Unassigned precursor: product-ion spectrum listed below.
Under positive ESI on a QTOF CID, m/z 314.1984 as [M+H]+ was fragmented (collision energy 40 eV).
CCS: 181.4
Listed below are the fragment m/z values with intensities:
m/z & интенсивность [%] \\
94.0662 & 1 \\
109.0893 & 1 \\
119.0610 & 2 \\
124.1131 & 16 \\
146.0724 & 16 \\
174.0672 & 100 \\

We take [M+H]+, so the intact neutral weighs 314.1984 - 1.0073 = 313.1911 Da.
Tolerance 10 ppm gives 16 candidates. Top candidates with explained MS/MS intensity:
C14H24FN5O2 -0.9 ppm, 100%
C9H25ClFN9 +1.8 ppm, 86%
C15H28N3O2P -2.5 ppm, 100%
C17H23N5O +2.8 ppm, 100%
C16H28ClN3O -3.1 ppm, 99%
Parsimony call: C17H23N5O (+2.8 ppm, RDBE 9) beats C14H24FN5O2, which covers the fragments equally but needs more heteroatom kinds.
Peak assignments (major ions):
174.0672 C9H8N3O+, loss of C8H16N2
146.0724 C8H8N3+, loss of C9H16N2O
124.1131 C8H14N+, loss of C9H10N4O
Explained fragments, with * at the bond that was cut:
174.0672 *C(=O)c1cnc2c(c1)c(C)nn2C
146.0724 *c1cnc2c(c1)c(C)nn2C
124.1131 *C1CN(C2CC2)CC1C
Thus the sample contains N-(1-cyclopropyl-4-methylpyrrolidin-3-yl)-1,3-dimethyl-1H-pyrazolo[3,4-b]pyridine-5-carboxamide (C17H23N5O), drawn as Cc1nn(C)c2ncc(C(=O)NC3CN(C4CC4)CC3C)cc12.
